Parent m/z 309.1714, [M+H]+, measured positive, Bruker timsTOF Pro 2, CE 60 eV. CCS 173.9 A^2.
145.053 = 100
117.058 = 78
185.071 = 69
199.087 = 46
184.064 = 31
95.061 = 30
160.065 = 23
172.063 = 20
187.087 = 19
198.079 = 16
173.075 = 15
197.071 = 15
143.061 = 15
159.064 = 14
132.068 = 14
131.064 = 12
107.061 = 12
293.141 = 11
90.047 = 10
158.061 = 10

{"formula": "C18H20N4O", "precursor_ion": "C18H21N4O+", "fragments": "199.087 C12H11N2O+, 185.071 C11H9N2O+, 117.058 C8H7N+", "smiles": "COc1cccc2c(N3CCC(c4ccn[nH]4)CC3)ccnc12"}
